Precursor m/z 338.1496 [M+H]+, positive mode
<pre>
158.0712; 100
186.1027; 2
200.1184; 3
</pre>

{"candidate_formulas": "C19H19N3O3 (-0.9 ppm), C13H20N7O2P (+2.1 ppm), C14H22F3N3OS (-3.7 ppm), C19H22ClF2N (+4.3 ppm); 23 CHNOPSFCl formulas within 5 ppm", "formula": "C19H19N3O3", "groups": "aldehyde; phenol; benzene ring; pyridine; pyrazole", "name": "Voxelotor", "smiles": "CC(C)n1nccc1-c1ncccc1COc1cccc(O)c1C=O", "instrument": "Orbitrap ID-X", "collision_energy": "NCE 30"}
